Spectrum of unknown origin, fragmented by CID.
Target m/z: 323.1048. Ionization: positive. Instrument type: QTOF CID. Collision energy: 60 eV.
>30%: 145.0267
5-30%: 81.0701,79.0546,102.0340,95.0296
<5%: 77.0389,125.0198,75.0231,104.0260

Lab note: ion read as [M+H]+, so M = 323.1048 - 1.0073 = 322.0975 Da.
formula_candidates=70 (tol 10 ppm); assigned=C13H17F3N2O2S; error=+3.9 ppm; rdbe=5
How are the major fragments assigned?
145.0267 C7H4F3+, loss of C6H14N2O2S
125.0198 C7H3F2+, loss of C6H15FN2O2S
81.0701 C6H9+, loss of C7H9F3N2O2S
79.0546 C6H7+, loss of C7H11F3N2O2S
77.0389 C6H5+, loss of C7H13F3N2O2S; phenyl
75.0231 C6H3+, loss of C7H15F3N2O2S
Best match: N-[2-(aminomethyl)cyclopentyl]-2-(trifluoromethyl)benzene-1-sulfonamide (C13H17F3N2O2S), SMILES NCC1CCCC1NS(=O)(=O)c1ccccc1C(F)(F)F
